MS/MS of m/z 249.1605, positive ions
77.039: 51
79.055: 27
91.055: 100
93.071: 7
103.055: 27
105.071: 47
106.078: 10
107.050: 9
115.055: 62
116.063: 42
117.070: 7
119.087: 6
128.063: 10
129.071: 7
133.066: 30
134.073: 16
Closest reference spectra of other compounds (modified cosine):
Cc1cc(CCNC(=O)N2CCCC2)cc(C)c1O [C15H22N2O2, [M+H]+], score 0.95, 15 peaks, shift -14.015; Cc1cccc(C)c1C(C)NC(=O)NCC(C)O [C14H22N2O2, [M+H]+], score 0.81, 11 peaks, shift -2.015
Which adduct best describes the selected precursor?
[M+H]+
Formulas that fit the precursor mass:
C7H20N8S (+0.2 ppm), C14H20N2O2 (+3.0 ppm), C12H25O3P (-3.7 ppm), C7H17FN8O (+9.2 ppm); 7 CHNOPSFCl formulas within 10 ppm
What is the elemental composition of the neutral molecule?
C14H20N2O2
Determine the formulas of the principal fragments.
133.066 C9H9O+, 116.063 C9H8+, 115.055 C9H7+, 105.071 C8H9+, 103.055 C8H7+, 91.055 C7H7+, 79.055 C6H7+, 77.039 C6H5+
Any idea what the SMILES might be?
C=CCNC(=O)NCCc1cc(C)c(O)c(C)c1
MS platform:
Bruker timsTOF Pro 2
Which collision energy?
60 eV
CCS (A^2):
156.6
